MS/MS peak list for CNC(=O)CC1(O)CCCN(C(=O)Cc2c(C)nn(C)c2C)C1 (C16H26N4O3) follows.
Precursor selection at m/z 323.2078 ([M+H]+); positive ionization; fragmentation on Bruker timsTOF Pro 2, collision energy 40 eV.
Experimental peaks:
m=123.0921 h=1000 (C7H11N2+), m=96.0812 h=205 (C6H10N+), m=124.0899 h=85 (C8H12O+), m=155.1183 h=67 (C8H15N2O+), m=151.0870 h=39 (C8H11N2O+), m=250.1554 h=38 (C13H20N3O2+)
